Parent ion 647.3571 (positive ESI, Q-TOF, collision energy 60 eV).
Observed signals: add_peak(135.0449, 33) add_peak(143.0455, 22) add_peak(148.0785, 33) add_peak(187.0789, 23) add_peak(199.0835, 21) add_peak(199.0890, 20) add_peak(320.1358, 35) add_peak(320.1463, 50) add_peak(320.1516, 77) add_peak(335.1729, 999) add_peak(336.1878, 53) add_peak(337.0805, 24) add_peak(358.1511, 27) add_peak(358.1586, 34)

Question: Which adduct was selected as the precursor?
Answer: [2M+Na]+
Question: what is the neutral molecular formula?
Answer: C19H24N2O2
Question: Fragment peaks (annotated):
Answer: 335.1729 C19H24N2NaO2+
Question: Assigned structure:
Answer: COc1ccc(C)cc1CCNC(=O)c1ccc(N(C)C)cc1
